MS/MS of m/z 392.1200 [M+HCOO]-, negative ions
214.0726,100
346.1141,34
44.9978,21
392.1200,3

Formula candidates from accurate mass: C11H21F3N3O4P (-1.1 ppm), C15H17N5O5 (-3.4 ppm), C14H25Cl2F2NO2 (-3.6 ppm), C10H21Cl2F2N7 (+4.2 ppm); 34 CHNOPSFCl formulas within 5 ppm
Formula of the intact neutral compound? C15H17N5O5
For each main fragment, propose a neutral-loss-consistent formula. 346.1141 C15H16N5O5-
Which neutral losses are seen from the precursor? CH2O2 (formic acid from the adduct) to 346.1141
Ring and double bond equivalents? 10
Class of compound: Nucleosides, nucleotides, and analogues > Purine nucleosides
Any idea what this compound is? Kinetin riboside
Structure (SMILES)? OCC1OC(n2cnc3c(NCc4ccco4)ncnc32)C(O)C1O
Literature-reported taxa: Cocos nucifera
Which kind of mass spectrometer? Orbitrap ID-X
CE: NCE 15%
